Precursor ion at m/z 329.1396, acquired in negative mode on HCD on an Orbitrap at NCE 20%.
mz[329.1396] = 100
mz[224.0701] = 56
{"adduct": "[M-H]-", "formula": "C20H18N4O", "precursor_ion": "C20H17N4O-", "fragments": "224.0701 C12H8N4O-", "class": "Organoheterocyclic compounds > Pyrroles > Substituted pyrroles", "groups": "phenol, benzene ring, pyrimidine", "smiles": "CC(Nc1ncnc2[nH]c(-c3ccc(O)cc3)cc12)c1ccccc1"}
